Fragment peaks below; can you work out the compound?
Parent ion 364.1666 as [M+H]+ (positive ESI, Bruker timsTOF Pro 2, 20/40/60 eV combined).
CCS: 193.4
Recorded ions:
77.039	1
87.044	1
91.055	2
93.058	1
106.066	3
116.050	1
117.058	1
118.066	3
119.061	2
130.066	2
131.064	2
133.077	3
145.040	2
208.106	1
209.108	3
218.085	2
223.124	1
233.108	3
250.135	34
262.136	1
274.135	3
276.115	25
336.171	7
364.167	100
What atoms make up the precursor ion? C21H22N3O3+. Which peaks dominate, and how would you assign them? 336.171 C20H22N3O2+; 276.115 C17H14N3O+; 250.135 C16H16N3+. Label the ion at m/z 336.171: C20H22N3O2+. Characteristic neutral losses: CO (carbon monoxide) to 336.171; C4H8O2 (C4H8O2) to 276.115. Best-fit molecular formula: C21H21N3O3. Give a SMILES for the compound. Cc1cccc(-c2cc(NC(=O)C3COCCO3)n(-c3ccccc3)n2)c1. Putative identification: N-[3-(3-methylphenyl)-1-phenyl-1H-pyrazol-5-yl]-1,4-dioxane-2-carboxamide.
